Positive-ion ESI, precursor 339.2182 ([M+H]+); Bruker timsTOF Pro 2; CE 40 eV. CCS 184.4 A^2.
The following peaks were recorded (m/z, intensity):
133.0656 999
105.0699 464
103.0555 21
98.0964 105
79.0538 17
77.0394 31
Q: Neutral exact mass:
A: 338.2107
Q: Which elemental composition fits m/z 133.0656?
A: C9H9O+
Q: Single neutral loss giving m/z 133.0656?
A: C11H18N4
Q: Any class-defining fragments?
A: 77.0394 = phenyl
Q: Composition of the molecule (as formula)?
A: C20H26N4O
Q: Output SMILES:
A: Cc1cccc(C(=O)N(Cc2cncnc2)C2CCCNCC2)c1C
